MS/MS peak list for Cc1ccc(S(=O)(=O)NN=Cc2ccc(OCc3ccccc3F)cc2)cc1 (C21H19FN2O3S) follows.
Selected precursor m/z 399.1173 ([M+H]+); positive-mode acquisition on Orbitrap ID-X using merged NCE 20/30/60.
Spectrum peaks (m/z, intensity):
Abundant (30-100%): 109.044	399.117
Less abundant (5-30%): 157.032	243.093	244.101
Low abundance (0-5%): 83.029	135.055	139.021	215.098
